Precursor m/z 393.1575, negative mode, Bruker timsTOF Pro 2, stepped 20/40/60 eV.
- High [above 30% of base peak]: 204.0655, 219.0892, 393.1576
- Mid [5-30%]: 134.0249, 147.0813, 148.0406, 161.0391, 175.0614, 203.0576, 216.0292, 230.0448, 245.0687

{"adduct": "[M-H]-", "candidate_formulas": "C21H22N4O4 (+1.7 ppm), C16H28FN2O6P (-5.4 ppm), C16H20F2N8O2 (-7.5 ppm); 121 CHNOPSFCl formulas within 10 ppm", "formula": "C21H22N4O4", "fragments": "219.0892 C10H11N4O2-, 203.0576 C9H7N4O2-, 175.0614 C8H7N4O-", "smiles": "COc1ccc(-c2nnc(NC(=O)C3Cc4cc(C)c(C)cc4O3)[nH]2)c(OC)c1"}
